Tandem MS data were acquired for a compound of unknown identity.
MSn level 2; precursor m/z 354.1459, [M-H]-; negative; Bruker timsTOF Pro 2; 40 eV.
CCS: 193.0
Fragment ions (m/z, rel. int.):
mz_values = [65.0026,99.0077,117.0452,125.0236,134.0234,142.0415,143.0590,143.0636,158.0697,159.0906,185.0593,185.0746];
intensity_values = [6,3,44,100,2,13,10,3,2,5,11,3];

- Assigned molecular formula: C19H21N3O4
- Give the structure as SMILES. C(C)(C)n1c(C(C)NC(=O)c2cc(C(=O)OC)co2)nc2ccccc21
- Common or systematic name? methyl 5-({1-[1-(propan-2-yl)-1H-1,3-benzodiazol-2-yl]ethyl}carbamoyl)furan-3-carboxylate
